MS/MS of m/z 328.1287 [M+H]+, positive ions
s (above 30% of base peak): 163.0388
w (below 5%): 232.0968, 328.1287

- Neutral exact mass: 327.1219
- Proposed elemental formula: C17H17N3O4
- Hydrogen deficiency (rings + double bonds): 11
- Can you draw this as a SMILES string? O=C(c1cccc2c1OCCO2)N1CCC(Oc2cnccn2)C1
- Instrument: Orbitrap ID-X
- Which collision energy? NCE 30
